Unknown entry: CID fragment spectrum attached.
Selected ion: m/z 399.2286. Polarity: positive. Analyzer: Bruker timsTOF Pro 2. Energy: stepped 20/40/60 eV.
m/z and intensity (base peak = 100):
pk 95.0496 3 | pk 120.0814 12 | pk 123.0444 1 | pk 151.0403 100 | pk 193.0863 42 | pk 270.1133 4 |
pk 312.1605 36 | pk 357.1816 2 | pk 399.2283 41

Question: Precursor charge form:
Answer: [M+H]+
Question: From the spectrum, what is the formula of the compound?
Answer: C23H30N2O4
Question: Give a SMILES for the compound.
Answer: COc1ccc(C(=O)Nc2cc(CN3CCOCC3)ccc2C)c(OC(C)C)c1
